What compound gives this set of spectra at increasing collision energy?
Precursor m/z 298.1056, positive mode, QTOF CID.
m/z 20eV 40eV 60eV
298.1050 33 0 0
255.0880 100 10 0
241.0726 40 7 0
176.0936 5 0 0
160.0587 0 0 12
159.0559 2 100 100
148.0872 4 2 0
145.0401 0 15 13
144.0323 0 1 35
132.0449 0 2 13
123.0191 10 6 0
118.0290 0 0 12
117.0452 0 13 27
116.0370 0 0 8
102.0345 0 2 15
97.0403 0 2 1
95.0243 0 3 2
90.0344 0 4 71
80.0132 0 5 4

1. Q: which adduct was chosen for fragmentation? [M+H]+
2. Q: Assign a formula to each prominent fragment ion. 118.0290 C7H4NO+, 102.0345 C7H4N+, 90.0344 C6H4N+
3. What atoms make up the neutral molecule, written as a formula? C13H11N7O2
4. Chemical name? N-[3-(1-methyl-1H-1,2,3,4-tetrazol-5-yl)phenyl]-6-oxo-1,6-dihydropyridazine-3-carboxamide
5. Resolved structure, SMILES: Cn1nnnc1-c1cccc(NC(=O)c2ccc(=O)[nH]n2)c1
